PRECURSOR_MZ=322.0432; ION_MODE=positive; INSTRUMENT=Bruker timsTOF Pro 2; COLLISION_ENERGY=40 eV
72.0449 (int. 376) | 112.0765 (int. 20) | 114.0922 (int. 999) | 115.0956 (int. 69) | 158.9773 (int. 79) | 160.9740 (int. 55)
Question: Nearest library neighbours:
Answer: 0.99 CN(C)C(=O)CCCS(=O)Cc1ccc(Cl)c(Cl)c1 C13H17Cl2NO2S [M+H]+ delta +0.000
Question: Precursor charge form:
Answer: [M+H]+
Question: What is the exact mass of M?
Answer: 321.0357
Question: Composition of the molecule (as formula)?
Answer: C13H17Cl2NO2S
Question: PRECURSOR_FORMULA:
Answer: C13H18Cl2NO2S+
Question: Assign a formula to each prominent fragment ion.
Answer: 158.9773 C7H5Cl2+; 114.0922 C6H12NO+; 72.0449 C3H6NO+
Question: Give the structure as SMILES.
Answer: O=C(CCCS(=O)Cc1cc(Cl)ccc1Cl)N(C)C
Question: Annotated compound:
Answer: 4-[(2,5-dichlorophenyl)methanesulfinyl]-N,N-dimethylbutanamide
